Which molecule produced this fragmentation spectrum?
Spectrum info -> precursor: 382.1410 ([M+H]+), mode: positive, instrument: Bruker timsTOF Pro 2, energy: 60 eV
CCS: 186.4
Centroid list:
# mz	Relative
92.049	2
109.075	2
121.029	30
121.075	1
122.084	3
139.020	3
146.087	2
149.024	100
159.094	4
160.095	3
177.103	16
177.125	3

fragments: 177.103 C10H13N2O+, 149.024 C8H5O3+, 121.029 C7H5O2+
formula: C20H19N3O5
rdbe: 13
smiles: O=C(CNC(=O)c1ccc2c(c1)OCO2)Nc1cccc(N2CCCC2=O)c1
